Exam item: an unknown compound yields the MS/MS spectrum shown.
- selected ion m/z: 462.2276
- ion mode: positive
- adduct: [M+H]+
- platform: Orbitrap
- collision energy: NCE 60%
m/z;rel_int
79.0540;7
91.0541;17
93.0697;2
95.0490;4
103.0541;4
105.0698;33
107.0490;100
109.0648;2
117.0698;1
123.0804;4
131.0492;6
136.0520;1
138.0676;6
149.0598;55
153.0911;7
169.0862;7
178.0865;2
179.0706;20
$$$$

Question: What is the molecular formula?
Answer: C28H31NO5
Question: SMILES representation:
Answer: COc1cc(C(=O)N(CCCc2ccccc2)Cc2ccc(CC(=O)O)cc2)cc(OC)c1C
